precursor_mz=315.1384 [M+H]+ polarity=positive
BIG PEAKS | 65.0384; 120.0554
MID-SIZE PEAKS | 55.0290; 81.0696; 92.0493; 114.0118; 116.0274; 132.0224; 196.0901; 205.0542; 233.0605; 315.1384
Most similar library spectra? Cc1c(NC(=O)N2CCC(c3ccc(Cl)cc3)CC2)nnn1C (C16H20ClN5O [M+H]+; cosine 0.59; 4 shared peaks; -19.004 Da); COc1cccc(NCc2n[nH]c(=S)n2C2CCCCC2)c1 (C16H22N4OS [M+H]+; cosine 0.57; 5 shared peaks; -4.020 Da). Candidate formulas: C15H18N6S (-0.8 ppm), C17H21F3S (-1.5 ppm), C11H21ClF2N4O2 (-3.1 ppm); 23 CHNOPSFCl formulas within 5 ppm. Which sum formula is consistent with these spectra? C15H18N6S. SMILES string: S=c1[nH]nc(Cn2nnc3ccccc32)n1C1CCCCC1. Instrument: Orbitrap ID-X, MSn scans merged into one pseudo-MS2. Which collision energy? merged NCE 20/30/40/60.
